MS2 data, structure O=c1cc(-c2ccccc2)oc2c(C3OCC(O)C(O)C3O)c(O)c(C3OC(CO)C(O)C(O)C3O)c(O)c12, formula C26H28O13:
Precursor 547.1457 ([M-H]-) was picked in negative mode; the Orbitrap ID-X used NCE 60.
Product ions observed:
peakList = {267.065: (13, "C16H11O4-"), 279.065: (13, "C17H11O4-"), 280.073: (39, "C17H12O4-"), 281.080: (100, "C17H13O4-"), 293.080: (11, "C18H13O4-"), 295.060: (14, "C17H11O5-"), 307.060: (15, "C18H11O5-"), 309.075: (41, "C18H13O5-"), 321.075: (15, "C19H13O5-"), 337.070: (48, "C19H13O6-"), 349.070: (16, "C20H13O6-"), 367.080: (27, "C20H15O7-")}
